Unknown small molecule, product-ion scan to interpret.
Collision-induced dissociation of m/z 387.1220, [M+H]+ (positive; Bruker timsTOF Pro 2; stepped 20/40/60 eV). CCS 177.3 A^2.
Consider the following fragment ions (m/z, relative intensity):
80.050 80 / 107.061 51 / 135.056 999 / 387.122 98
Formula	C15H17F3N6OS
Smiles	CNc1ccc(C(=O)N2CCCN(c3nnc(C(F)(F)F)s3)CC2)cn1
